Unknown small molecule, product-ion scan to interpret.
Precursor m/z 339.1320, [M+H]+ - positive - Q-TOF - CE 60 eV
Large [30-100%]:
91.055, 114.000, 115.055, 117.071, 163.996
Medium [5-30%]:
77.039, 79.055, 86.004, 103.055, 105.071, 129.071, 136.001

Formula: C17H17F3N2O2
Smiles: O=C(c1ncoc1C(F)(F)F)N1CCCC(c2ccccc2)CC1
Name: 4-phenyl-1-[5-(trifluoromethyl)-1,3-oxazole-4-carbonyl]azepane
